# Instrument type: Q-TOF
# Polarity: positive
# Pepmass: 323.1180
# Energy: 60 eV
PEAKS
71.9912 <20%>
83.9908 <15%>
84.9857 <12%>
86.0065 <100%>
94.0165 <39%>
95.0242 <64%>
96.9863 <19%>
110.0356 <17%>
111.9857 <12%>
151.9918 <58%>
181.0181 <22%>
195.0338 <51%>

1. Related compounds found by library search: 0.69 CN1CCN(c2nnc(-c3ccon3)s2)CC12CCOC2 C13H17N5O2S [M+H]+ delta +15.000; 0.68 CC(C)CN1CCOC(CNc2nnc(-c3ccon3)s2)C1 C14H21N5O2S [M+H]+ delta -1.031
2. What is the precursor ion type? [M+H]+
3. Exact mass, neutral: 322.1100
4. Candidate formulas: C14H18N4O3S (+2.4 ppm), C11H16F6N2O2 (-2.7 ppm), C13H23ClN2O3S (-3.3 ppm), C7H21ClFN6O3P (+6.8 ppm); 62 CHNOPSFCl formulas within 10 ppm
5. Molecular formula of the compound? C14H18N4O3S
6. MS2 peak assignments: 195.0338 C7H7N4OS+, 181.0181 C6H5N4OS+, 151.9918 C5H2N3OS+
7. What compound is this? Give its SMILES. C1COC(COCC2CC2)CN1c1nnc(-c2ccon2)s1
